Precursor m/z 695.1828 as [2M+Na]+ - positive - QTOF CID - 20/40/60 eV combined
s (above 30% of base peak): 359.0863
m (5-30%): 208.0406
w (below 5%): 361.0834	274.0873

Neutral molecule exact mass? 336.0966. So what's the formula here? C16H20N2O2S2. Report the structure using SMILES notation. CCc1cccc(S(=O)(=O)NC2(c3nccs3)CCCC2)c1.
